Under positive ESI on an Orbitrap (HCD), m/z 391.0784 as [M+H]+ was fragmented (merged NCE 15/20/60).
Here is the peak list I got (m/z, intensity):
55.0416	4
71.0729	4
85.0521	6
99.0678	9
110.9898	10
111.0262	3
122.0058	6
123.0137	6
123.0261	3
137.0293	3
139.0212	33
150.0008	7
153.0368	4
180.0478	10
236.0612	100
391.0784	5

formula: C18H18N2O4S2
rdbe: 11
smiles: Cc1ccc(S(=O)(=O)c2nc(-c3cccs3)oc2N2CCOCC2)cc1
